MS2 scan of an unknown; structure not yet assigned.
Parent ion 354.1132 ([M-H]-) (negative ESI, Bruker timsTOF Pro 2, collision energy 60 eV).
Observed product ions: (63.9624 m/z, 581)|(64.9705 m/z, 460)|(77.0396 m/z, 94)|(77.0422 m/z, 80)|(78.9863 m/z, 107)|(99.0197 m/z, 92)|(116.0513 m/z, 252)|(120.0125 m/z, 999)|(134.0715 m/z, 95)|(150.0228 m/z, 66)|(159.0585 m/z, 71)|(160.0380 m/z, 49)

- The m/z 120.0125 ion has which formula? C3H6NO2S-
- Going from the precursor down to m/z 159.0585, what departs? C9H9NO4
- Proposed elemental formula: C15H21N3O5S
- Predicted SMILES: O=C(CNC(=O)c1ccccc1)NCCS(=O)(=O)N1CCOCC1
